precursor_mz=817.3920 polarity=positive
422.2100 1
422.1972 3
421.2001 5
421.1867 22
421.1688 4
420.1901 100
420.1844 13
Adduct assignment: [2M+Na]+
Monoisotopic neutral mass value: 397.2002
So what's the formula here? C22H27N3O4
Identify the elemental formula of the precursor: C44H54N6NaO8+
Give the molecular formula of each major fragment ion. 420.1901 C22H27N3NaO4+
Which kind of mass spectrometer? Bruker timsTOF Pro 2
Which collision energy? 20 eV
